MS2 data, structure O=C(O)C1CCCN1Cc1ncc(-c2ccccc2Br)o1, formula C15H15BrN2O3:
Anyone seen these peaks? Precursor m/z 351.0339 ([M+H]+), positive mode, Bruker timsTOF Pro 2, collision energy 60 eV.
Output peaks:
  70.066:13 C4H8N+
  76.031:2 C6H4+
  100.076:57 C5H10NO+
  101.039:10
  102.047:100
  128.071:16 C6H10NO2+
  154.950:12 C6H4Br+
  180.966:100
  182.947:42
CCS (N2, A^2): 171.6
